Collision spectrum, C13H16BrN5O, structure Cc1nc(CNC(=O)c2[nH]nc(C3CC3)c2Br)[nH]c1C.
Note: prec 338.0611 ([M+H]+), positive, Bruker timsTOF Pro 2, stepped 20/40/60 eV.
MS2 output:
intense (above 30% of base peak)	109.0769 [C6H9N2+], 212.9667 [C7H6BrN2O+], 338.0612 [C13H17BrN5O+]
moderate (5-30%)	229.9927 [C7H9BrN3O+]
faint (below 5%)	78.0469, 97.0768 [C5H9N2+]
